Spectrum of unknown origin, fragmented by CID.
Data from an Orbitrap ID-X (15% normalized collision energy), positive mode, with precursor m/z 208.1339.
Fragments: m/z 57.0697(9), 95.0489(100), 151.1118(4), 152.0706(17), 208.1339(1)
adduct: [M+H]+
formula: C12H17NO2
name: Fenobucarb
smiles: CCC(C)c1ccccc1OC(=O)NC
